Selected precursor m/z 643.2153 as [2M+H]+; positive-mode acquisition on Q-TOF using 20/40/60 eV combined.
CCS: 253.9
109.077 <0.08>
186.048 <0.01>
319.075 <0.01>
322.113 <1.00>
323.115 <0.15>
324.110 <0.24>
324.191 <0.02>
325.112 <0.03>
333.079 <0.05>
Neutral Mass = 321.1044
Formula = C16H17ClFN3O
Rdbe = 9
Smiles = c1(C)[nH]nc(C)c1CC(=O)NC1CC1c1ccc(Cl)c(F)c1
